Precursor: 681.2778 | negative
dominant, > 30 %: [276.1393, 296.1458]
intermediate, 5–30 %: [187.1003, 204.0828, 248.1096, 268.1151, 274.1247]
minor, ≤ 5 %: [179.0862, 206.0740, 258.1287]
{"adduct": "[2M-H]-", "neutral_mass": "341.1427", "formula": "C20H20FNO3", "precursor_ion": "C40H39F2N2O6-", "smiles": "C1(N(Cc2ccccc2F)C(=O)c2cccc(CC(=O)O)c2)CCC1", "instrument": "Bruker timsTOF Pro 2", "collision_energy": "40 eV", "ccs": "252.4"}
